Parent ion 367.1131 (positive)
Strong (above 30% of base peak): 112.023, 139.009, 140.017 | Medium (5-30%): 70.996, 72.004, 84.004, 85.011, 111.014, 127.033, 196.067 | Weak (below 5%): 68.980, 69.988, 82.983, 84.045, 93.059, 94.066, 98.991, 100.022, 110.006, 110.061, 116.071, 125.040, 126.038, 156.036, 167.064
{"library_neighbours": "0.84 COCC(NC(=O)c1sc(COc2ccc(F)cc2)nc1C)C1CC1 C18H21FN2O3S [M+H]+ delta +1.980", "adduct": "[M+H]+", "formula": "C17H19FN2O4S", "fragments": "196.067 C9H12N2OS+; 156.036 C6H8N2OS+; 127.033 C5H7N2S+", "smiles": "COC(=O)C(C)(C)NC(=O)c1sc(COc2ccc(F)cc2)nc1C", "name": "methyl 2-({2-[(4-fluorophenoxy)methyl]-4-methyl-1,3-thiazol-5-yl}formamido)-2-methylpropanoate", "instrument": "Bruker timsTOF Pro 2", "collision_energy": "60 eV", "ccs": "192.1"}
